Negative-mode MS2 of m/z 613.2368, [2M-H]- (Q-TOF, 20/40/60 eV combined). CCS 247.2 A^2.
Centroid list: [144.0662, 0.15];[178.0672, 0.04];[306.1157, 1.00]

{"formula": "C16H18FNO4", "fragments": "178.0672 C10H9FNO-; 144.0662 C6H10NO3-", "smiles": "O=C(C1CCc2cc(F)ccc21)N1CCC(O)(C(=O)O)CC1"}
